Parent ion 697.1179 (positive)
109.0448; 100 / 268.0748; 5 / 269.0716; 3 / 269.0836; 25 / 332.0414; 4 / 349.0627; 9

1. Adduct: [2M+H]+
2. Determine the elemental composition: C14H12F4N2O2S
3. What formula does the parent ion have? C28H25F8N4O4S2+
4. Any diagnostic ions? 109.0448 = fluorobenzyl
5. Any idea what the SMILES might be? NS(=O)(=O)c1ccc(NCc2ccccc2F)cc1C(F)(F)F
6. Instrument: Bruker timsTOF Pro 2
7. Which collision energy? 40 eV
8. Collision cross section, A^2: 238.2
